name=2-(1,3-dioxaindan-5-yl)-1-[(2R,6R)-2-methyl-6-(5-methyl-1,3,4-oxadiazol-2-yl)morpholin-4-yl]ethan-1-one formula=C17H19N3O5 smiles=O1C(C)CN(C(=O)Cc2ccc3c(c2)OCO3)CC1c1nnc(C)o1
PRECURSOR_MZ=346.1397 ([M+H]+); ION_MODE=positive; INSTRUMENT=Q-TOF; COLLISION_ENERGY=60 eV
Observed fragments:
Dominant	135.045 [C8H7O2+]
Intermediate	77.040 [C6H5+] / 105.034 [C7H5O+] / 100.077 [C5H10NO+] / 79.055 [C6H7+]
Minor	85.040 [C3H5N2O+] / 72.082 [C4H10N+]
CCS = 174.8
